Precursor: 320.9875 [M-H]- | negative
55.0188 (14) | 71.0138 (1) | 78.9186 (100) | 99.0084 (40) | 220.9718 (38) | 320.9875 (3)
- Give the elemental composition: C13H11BrN2O3
- Give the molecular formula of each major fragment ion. 220.9718 C9H6BrN2-; 99.0084 C4H3O3-; 78.9186 Br-; 55.0188 C3H3O-
- Which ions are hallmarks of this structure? 78.9186 = bromide
- Give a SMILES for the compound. O=C(O)CCC(=O)Nc1ccc(Br)c2cccnc12
- MS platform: Orbitrap ID-X, MSn scans merged into one pseudo-MS2
- Collision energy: stepped or merged NCE 15/20/40/60
